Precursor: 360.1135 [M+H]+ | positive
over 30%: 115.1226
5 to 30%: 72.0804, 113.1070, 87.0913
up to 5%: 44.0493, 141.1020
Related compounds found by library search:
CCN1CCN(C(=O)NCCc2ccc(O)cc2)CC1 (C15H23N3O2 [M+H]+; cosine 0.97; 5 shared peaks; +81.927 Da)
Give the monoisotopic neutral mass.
359.1070
What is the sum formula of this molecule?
C15H22ClN3O3S
Structural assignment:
c1(S(=O)(=O)CCNC(=O)N2CCN(CC)CC2)ccc(Cl)cc1
Which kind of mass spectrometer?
Orbitrap ID-X
Energy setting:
NCE 60
